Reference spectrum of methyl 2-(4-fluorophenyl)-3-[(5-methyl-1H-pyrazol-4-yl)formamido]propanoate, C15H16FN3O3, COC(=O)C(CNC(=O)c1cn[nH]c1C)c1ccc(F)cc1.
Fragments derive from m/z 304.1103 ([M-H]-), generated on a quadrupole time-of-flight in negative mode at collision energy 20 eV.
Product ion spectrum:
x: 81.046, I: 0.06;
x: 106.041, I: 0.09;
x: 124.052, I: 1.00;
x: 136.051, I: 0.02;
x: 272.085, I: 0.05;
x: 304.110, I: 0.06
CCS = 176.4
